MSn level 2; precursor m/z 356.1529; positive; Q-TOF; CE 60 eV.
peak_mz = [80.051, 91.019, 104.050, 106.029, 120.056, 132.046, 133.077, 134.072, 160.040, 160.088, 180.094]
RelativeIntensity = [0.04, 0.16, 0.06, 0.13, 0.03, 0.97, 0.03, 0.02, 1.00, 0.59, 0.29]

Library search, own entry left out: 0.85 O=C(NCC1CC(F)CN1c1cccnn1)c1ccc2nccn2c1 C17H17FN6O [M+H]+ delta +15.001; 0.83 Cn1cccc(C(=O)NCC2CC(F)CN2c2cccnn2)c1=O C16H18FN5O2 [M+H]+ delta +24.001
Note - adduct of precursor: [M+H]+
From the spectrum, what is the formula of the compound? C18H18FN5O2
Fragment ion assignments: 180.094 C9H11FN3+, 160.040 C9H6NO2+, 120.056 C6H6N3+
Top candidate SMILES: Cc1nc2c(C(=O)NCC3CC(F)CN3c3cccnn3)cccc2o1
